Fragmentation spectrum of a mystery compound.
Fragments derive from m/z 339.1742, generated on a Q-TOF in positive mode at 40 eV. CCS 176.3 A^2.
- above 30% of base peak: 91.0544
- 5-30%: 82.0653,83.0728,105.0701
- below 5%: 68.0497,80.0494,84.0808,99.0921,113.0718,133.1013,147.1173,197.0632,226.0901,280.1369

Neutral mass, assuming [M+H]+: 339.1742 - 1.0073 = 338.1669 Da.
Tolerance 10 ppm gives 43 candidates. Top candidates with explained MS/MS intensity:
C15H20F2N6O +0.8 ppm, 100%
C17H26N2O3S +1.5 ppm, 100%
C18H19FN6 +4.1 ppm, 99%
C11H27N6O2PS +4.6 ppm, 100%
C10H23FN8O2S +6.1 ppm, 100%
Equally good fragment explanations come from C17H26N2O3S and C15H20F2N6O. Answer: C17H26N2O3S, with +1.5 ppm error and RDBE 6.
Can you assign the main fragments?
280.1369 C15H22NO2S+, loss of C2H5NO
226.0901 C11H16NO2S+, loss of C6H11NO
197.0632 C10H13O2S+, loss of C7H14N2O
84.0808 C5H10N+, loss of C12H17NO3S; tetrahydropyridinium (piperidine type)
83.0728 C5H9N+, loss of C12H18NO3S
82.0653 C5H8N+, loss of C12H19NO3S
Substructures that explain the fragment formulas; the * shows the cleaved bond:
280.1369 *C1CCN(S(=O)(=O)c2ccccc2C(C)(C)C)CC1
197.0632 *S(=O)(=O)c1ccccc1C(C)(C)C
84.0808 *C1CCN(*)CC1
83.0728 *C1CCN(*)CC1
Taken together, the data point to N-[1-(2-tert-butylbenzenesulfonyl)piperidin-4-yl]acetamide (C17H26N2O3S; CC(=O)NC1CCN(S(=O)(=O)c2ccccc2C(C)(C)C)CC1).
